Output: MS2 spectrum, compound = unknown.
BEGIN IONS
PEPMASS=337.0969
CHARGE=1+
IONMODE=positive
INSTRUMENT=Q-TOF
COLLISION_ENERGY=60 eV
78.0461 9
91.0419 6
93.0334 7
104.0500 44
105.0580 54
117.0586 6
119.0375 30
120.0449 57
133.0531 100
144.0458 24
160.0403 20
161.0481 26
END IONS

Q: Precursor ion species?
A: [M+H]+
Q: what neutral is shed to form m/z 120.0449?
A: C7H11N3O3S
Q: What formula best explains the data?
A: C14H16N4O4S
Q: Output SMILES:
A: NC(=O)C1CN(S(=O)(=O)c2c(C)n[nH]c2C)c2ccccc2O1
